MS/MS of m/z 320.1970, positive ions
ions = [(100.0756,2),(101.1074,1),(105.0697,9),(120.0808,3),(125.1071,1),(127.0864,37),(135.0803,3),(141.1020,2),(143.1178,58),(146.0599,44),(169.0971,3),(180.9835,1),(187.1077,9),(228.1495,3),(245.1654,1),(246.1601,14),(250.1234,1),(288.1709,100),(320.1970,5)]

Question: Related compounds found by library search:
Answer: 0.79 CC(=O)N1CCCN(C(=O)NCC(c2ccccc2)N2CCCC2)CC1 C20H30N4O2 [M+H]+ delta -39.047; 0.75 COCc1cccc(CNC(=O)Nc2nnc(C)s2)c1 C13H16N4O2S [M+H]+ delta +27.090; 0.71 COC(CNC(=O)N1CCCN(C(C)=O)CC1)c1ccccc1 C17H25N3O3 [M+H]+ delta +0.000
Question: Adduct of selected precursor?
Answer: [M+H]+
Question: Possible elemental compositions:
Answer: C17H25N3O3 (+0.4 ppm), C10H25N9OS (-1.7 ppm), C14H26FN3O4 (-3.2 ppm), C11H26N7O2P (+3.6 ppm), C15H30NO4P (-4.8 ppm); 8 CHNOPSFCl formulas within 5 ppm
Question: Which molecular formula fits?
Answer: C17H25N3O3
Question: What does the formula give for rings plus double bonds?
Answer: 7
Question: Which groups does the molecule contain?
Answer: amide; methoxy; urea; benzene ring
Question: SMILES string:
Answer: COCc1ccccc1CNC(=O)N1CCCN(C(C)=O)CC1
Question: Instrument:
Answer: Orbitrap ID-X
Question: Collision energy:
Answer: 20% (normalized)
